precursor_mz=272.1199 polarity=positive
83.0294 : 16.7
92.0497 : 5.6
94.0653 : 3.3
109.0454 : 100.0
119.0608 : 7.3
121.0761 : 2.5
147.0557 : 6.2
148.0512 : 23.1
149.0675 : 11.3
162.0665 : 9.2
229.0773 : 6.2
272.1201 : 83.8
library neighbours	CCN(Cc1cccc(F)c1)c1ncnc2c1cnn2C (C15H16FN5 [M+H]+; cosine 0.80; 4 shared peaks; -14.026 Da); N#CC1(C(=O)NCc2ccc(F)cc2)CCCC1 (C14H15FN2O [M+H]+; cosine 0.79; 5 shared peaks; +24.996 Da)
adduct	[M+H]+
neutral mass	271.1121
formula	C15H14FN3O
smiles	n1cncc(C(=O)NCc2ccc(F)cc2)c1C1CC1
instrument	Bruker timsTOF Pro 2
collision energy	stepped 20/40/60 eV
ccs	167.4
